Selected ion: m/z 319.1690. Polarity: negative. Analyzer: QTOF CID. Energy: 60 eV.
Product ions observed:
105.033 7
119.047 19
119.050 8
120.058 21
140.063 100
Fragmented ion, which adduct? [M-H]-. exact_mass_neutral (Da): 320.1761. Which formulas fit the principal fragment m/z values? 140.063 C6H7FN3-. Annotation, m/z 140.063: C6H7FN3-. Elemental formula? C15H21FN6O. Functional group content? alcohol, aniline nitrogen, pyrimidine, aryl fluoride. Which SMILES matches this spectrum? Cc1nc(C)c(F)c(NCC2CC(c3nncn3C)CC2O)n1.
